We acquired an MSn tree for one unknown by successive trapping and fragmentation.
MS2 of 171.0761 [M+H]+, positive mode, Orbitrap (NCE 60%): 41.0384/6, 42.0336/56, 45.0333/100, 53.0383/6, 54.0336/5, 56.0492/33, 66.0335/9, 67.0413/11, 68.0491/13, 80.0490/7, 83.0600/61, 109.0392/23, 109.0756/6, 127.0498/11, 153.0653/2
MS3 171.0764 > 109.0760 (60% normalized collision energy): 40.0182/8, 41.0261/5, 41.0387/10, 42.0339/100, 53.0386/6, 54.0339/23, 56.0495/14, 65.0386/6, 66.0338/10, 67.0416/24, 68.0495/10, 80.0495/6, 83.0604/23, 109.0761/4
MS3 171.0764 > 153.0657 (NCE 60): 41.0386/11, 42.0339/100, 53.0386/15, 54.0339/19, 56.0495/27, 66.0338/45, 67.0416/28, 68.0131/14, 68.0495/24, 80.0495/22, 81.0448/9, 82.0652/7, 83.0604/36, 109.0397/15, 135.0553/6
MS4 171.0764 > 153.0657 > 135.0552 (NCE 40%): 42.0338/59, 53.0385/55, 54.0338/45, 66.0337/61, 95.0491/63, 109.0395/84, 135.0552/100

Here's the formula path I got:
C7H11N2O3+ -(CH2O3)-> C6H9N2+
C7H11N2O3+ -(H2O)-> C7H9N2O2+ -(H2O)-> C7H7N2O+
Formula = C7H10N2O3
Smiles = Cc1c(C(=O)O)cnn1CCO
